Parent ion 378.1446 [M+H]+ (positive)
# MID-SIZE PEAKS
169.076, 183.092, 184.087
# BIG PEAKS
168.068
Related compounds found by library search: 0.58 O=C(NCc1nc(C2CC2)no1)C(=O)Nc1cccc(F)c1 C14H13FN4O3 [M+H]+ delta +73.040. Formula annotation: C21H19N3O4. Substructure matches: amide, benzene ring, pyridine. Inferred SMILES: CC(Oc1ccc2c(c1)OCO2)C(=O)NCc1cccnc1-c1ccncc1. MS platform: Orbitrap ID-X. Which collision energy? 60% (normalized).
